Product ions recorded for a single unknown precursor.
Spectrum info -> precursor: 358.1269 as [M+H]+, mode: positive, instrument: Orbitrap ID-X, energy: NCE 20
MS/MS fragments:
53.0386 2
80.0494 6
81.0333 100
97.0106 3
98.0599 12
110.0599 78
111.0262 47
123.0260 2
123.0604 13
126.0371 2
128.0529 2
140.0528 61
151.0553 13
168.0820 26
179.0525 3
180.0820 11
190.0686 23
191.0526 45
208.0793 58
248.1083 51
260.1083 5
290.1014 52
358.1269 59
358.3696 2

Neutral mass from [M+H]+: 358.1269 - 1.0073 = 357.1196 Da.
formula_candidates=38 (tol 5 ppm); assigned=C20H20FNO2S; error=-0.7 ppm; rdbe=11
Annotated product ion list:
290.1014 C16H17FNOS+, loss of C4H4O
208.0793 C11H14NOS+, loss of C9H7FO
140.0528 C7H10NS+, loss of C13H11FO2
110.0599 C6H8NO+, loss of C14H13FOS
81.0333 C5H5O+, loss of C15H16FNOS
Fragments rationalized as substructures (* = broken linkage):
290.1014 *CN(CCc1cccs1)C(=O)CCc1ccccc1F
208.0793 *N(CCc1cccs1)Cc1ccoc1
140.0528 *CN(*)CCc1cccs1
110.0599 *CN(*)Cc1ccoc1
With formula C20H20FNO2S, the structure that explains the spectrum is O=C(CCc1ccccc1F)N(CCc1cccs1)Cc1ccoc1.
